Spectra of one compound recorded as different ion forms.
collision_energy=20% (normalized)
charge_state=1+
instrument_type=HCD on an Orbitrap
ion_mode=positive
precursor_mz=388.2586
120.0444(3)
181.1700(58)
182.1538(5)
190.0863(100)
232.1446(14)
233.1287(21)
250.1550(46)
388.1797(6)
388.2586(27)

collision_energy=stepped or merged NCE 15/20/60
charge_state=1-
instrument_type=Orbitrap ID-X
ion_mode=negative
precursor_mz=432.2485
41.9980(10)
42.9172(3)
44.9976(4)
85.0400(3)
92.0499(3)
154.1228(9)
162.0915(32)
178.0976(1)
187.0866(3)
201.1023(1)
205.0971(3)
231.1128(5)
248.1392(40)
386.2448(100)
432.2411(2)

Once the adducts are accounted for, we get 387.2513 from 388.2586 as [M+H]+, 387.2503 from 432.2485 as [M+HCOO]-.
{"formula": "C22H33N3O3", "fragments": "from the [M+H]+ precursor, 250.1550 C13H20N3O2+, 233.1287 C13H17N2O2+, 232.1446 C13H18N3O+, 190.0863 C11H12NO2+, 181.1700 C11H21N2+", "smiles": "C(=O)(CCC1CCCCC1)NCCNC(=O)c1ccc(NC(=O)C(C)C)cc1"}
